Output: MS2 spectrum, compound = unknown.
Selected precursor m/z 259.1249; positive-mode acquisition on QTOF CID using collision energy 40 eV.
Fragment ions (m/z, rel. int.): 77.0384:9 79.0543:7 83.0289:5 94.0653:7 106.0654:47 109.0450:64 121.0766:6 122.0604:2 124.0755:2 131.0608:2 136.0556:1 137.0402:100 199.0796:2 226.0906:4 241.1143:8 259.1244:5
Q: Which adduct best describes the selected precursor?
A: [M+H]+
Q: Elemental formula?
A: C15H15FN2O
Q: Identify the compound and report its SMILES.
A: Cc1ccc(CNC(=O)c2ccc(C)c(F)c2)cn1
